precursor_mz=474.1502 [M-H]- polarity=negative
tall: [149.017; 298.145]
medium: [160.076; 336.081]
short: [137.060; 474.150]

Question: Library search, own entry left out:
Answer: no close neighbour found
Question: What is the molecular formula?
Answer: C26H25N3O4S
Question: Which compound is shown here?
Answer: N-(1,3-BENZOTHIAZOL-2-YL)-4-(2,4-DIMETHOXYPHENYL)-2-METHYL-5-OXO-1,4,5,6,7,8-HEXAHYDROQUINOLINE-3-CARBOXAMIDE
Question: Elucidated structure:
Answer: c1cccc2sc(NC(=O)C3=C(C)NC4=C(C(=O)CCC4)C3c3ccc(OC)cc3OC)nc12
Question: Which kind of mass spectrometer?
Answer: Orbitrap ID-X
Question: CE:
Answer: NCE 20/30/60 merged
